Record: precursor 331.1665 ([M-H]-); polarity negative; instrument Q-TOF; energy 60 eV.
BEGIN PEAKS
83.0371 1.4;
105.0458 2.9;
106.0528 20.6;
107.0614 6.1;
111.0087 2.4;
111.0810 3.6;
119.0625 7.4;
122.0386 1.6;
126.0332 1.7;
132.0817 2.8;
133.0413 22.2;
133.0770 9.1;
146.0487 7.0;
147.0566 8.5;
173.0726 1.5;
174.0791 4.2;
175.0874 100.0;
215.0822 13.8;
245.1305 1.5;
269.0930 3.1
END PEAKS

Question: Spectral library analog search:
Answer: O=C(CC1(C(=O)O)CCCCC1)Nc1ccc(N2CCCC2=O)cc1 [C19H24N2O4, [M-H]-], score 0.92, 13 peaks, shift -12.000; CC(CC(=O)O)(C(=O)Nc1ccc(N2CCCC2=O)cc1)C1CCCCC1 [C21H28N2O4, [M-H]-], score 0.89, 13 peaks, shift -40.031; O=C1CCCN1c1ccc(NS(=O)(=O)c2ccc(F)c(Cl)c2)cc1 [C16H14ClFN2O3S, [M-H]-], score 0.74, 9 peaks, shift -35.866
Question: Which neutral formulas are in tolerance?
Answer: C18H24N2O4 (+0.5 ppm), C16H23F3N2O2 (+7.9 ppm), C18H25ClN4 (-9.0 ppm); 35 CHNOPSFCl formulas within 10 ppm
Question: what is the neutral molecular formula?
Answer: C18H24N2O4
Question: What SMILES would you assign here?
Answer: CCC(CC)(CC(=O)Nc1ccc(N2CCCC2=O)cc1)C(=O)O
Question: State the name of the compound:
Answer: 2,2-diethyl-3-{[4-(2-oxopyrrolidin-1-yl)phenyl]carbamoyl}propanoic acid
